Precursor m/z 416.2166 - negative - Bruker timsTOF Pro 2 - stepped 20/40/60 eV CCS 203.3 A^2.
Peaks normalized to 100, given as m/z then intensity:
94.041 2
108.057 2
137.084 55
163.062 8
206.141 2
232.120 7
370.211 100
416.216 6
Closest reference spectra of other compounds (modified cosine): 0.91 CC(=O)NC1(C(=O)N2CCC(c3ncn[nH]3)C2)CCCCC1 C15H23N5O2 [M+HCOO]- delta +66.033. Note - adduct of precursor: [M+HCOO]-. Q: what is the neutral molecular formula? C17H25N9O. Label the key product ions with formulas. 370.211 C17H24N9O-; 163.062 C7H7N4O-; 137.084 C6H9N4-. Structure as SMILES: c1(N2CCCC2CNC(=O)NCCNc2cnccn2)cc(NC)ncn1. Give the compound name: 3-({1-[6-(methylamino)pyrimidin-4-yl]pyrrolidin-2-yl}methyl)-1-{2-[(pyrazin-2-yl)amino]ethyl}urea.
